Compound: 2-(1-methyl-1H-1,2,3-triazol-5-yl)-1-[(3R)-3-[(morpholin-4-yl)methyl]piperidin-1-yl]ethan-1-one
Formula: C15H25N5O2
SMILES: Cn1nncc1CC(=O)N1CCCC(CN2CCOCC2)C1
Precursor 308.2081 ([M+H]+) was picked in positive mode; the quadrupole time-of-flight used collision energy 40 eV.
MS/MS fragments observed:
96.0445(3)
98.0605(16)
98.0970(17)
100.0760(100)
122.0971(2)
124.0509(27)
140.1077(3)
152.1081(5)
181.1351(2)
185.1661(11)
193.1345(2)
239.1750(3)
280.2037(16)
CCS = 166.1
